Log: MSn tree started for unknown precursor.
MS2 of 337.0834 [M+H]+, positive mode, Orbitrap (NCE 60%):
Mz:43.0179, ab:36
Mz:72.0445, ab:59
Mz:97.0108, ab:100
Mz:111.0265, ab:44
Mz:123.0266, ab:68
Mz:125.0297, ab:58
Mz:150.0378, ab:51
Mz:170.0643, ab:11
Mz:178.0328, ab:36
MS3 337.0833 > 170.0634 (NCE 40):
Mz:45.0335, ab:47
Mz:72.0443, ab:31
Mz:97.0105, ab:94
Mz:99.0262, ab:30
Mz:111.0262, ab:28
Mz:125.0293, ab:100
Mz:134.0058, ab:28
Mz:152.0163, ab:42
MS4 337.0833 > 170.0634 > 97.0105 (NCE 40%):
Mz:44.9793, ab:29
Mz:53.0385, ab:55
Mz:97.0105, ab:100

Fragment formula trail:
C13H16F3N2O3S+ -(C5H4F3NO2)-> C8H12NOS+ -(C3H7NO)-> C5H5S+
1. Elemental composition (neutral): C13H15F3N2O3S
2. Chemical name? 3-oxo-3-[2-(thiophen-2-yl)morpholin-4-yl]-N-(2,2,2-trifluoroethyl)propanamide
3. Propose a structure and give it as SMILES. O=C(CC(=O)N1CCOC(c2cccs2)C1)NCC(F)(F)F
